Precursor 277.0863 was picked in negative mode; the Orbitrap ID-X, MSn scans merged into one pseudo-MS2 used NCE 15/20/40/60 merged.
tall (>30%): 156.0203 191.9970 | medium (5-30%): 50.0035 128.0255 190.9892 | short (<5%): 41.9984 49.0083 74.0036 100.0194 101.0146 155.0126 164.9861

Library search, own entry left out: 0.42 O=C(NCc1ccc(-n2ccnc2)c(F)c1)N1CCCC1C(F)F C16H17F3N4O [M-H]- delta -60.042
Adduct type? [M-H]-
Candidate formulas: C13H15ClN4O (+0.5 ppm), C18H14O3 (-2.6 ppm), C7H16F2N2O7 (+3.7 ppm); 16 CHNOPSFCl formulas within 5 ppm
What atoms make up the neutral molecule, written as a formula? C13H15ClN4O
MS2 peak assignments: 191.9970 C8H3ClN3O-; 190.9892 C8H2ClN3O-; 156.0203 C8H2N3O-
Report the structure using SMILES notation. CN(CC1CC1)C(=O)Nc1ccc(Cl)c2cn[nH]c12
